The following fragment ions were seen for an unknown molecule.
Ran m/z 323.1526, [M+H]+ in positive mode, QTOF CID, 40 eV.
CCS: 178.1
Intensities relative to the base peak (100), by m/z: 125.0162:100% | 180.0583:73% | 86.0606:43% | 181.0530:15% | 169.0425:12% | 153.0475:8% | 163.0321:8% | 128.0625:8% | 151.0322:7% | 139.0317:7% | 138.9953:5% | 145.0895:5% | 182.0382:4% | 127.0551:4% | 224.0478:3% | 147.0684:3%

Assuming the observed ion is [M+H]+, M is 323.1526 - 1.0073 = 322.1453 Da.
For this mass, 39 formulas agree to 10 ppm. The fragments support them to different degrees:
C17H23ClN2O2 +1.6 ppm, 100%
C16H23N2O3P +2.2 ppm, 100%
C15H19FN4O3 +3.7 ppm, 100%
C9H20FN8O2P +6.9 ppm, 93%
C20H19FN2O -8.7 ppm, 92%
Both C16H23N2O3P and C17H23ClN2O2 rationalize the MS/MS pattern to the same extent, and the correct formula is C17H23ClN2O2 (+1.6 ppm, RDBE 7).
Formulas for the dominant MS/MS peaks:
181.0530 C9H10ClN2+, loss of C8H14O2
180.0583 C10H11ClN+, loss of C7H13NO2
169.0425 C9H10ClO+, loss of C8H14N2O
163.0321 C10H8Cl+, loss of C7H16N2O2
153.0475 C9H10Cl+, loss of C8H14N2O2
151.0322 C9H8Cl+, loss of C8H16N2O2
128.0625 C10H8+, loss of C7H16ClN2O2
125.0162 C7H6Cl+, loss of C10H18N2O2; chlorobenzyl
86.0606 C4H8NO+, loss of C13H16ClNO
Possible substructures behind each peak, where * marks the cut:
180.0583 *C1CCN(*)C1c1ccc(Cl)cc1
169.0425 *CC(O)C(*)c1ccc(Cl)cc1
125.0162 *C(*)c1ccc(Cl)cc1
86.0606 *C1C(O)CCN1*
Spectrum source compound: CC1(C)CC(NC(=O)N2CCC(O)C2c2ccc(Cl)cc2)C1, C17H23ClN2O2.
